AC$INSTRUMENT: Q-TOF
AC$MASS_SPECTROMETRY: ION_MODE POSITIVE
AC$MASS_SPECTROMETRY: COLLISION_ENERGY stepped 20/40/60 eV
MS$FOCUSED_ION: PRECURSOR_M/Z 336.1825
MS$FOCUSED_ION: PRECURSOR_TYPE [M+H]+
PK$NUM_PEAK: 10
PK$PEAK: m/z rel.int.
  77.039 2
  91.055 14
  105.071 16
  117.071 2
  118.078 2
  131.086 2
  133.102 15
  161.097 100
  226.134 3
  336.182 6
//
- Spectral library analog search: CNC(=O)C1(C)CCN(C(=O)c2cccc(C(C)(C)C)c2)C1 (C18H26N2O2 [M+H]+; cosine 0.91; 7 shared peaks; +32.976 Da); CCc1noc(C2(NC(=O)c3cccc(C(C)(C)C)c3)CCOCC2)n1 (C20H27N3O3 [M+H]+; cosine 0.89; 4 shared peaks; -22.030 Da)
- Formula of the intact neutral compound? C19H21N5O
- SMILES: Cc1ccc(-n2nccc2NC(=O)c2cccc(C(C)(C)C)c2)nn1
